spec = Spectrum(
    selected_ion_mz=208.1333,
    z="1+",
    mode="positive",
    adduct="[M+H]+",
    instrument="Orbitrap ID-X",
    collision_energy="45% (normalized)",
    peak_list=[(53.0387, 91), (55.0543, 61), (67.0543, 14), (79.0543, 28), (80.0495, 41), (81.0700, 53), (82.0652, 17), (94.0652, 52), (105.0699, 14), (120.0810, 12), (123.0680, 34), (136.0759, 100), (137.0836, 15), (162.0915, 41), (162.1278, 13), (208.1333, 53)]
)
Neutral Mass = 207.1259
Precursor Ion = C12H18NO2+
Fragments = 162.0915 C10H12NO+; 136.0759 C8H10NO+; 123.0680 C7H9NO+; 94.0652 C6H8N+; 81.0700 C6H9+; 80.0495 C5H6N+; 55.0543 C4H7+; 53.0387 C4H5+
Formula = C12H17NO2
Rdbe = 5
Class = Organoheterocyclic compounds > Pyridines and derivatives > Hydropyridines
Groups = pyridine
Name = Ciclopirox
Smiles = c1c(C)cc(=O)n(O)c1C1CCCCC1
